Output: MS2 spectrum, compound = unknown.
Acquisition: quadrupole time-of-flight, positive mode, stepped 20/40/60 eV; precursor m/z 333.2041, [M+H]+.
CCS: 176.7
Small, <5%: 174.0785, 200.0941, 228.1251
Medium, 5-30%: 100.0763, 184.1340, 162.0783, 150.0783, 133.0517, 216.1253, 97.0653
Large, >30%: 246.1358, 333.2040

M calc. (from [M+H]+): 333.2041 - 1.0073 = 332.1968 Da
There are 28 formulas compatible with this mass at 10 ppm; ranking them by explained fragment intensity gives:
C13H25FN6O3 -1.2 ppm, 100%
C16H24N6O2 +2.3 ppm, 100%
C14H29N4O3P -2.7 ppm, 100%
Result: C16H24N6O2 (+2.3 ppm, RDBE 8). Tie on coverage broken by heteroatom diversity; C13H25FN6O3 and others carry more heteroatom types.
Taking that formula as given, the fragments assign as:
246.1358 C12H16N5O+, loss of morpholine (C4H9NO)
216.1253 C11H14N5+, loss of C5H11NO2
184.1340 C10H18NO2+, loss of C6H7N5
174.0785 C8H8N5+, loss of C8H17NO2
162.0783 C7H8N5+, loss of C9H17NO2
150.0783 C6H8N5+, loss of C10H17NO2
133.0517 C6H5N4+, loss of C10H20N2O2
100.0763 C5H10NO+, loss of C11H15N5O; methylene-morpholinium
97.0653 C6H9O+, loss of C10H16N6O
What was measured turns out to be Cn1ncc2c(NCC(C3CCOC3)N3CCOCC3)ncnc21, i.e. C16H24N6O2.
